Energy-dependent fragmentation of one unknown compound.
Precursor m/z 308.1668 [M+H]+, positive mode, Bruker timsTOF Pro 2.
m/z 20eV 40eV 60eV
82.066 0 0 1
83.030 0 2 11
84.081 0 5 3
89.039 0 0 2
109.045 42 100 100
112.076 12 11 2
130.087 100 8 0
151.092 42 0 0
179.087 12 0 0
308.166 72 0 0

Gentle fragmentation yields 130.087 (C6H12NO2+) as the main ion, while stronger fragmentation makes 109.045 (C7H6F+) the main ion.
{"formula": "C17H22FNO3", "smiles": "CC(CCc1ccccc1F)C(=O)N1CCC(C(=O)O)CC1"}
